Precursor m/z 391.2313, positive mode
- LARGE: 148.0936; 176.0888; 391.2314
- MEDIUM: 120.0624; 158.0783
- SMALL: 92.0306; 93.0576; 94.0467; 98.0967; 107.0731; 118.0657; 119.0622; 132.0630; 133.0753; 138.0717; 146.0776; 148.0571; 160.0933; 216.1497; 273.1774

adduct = [M+H]+
formula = C21H28F2N4O
smiles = O=C(C1CCN(CC(F)F)CC1)N1CCCC(Cn2cnc3ccccc32)C1
instrument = Bruker timsTOF Pro 2
collision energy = stepped 20/40/60 eV
ccs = 196.1
